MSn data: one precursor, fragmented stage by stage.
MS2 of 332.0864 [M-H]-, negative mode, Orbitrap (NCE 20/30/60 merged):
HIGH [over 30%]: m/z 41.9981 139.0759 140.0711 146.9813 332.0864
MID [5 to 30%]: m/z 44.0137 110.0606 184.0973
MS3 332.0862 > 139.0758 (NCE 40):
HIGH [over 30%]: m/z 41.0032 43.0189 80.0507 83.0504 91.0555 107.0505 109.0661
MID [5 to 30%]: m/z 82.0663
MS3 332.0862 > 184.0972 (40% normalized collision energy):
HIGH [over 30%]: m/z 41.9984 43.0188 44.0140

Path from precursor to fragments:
C15H17ClF2NO3- -(C7H6ClF2NO)-> C8H11O2-
C15H17ClF2NO3- -(C6H3ClF2)-> C9H14NO3-
Formula: C15H18ClF2NO3
Smiles: OCCC(NC(=O)c1cc(F)c(F)cc1Cl)C1CCOCC1
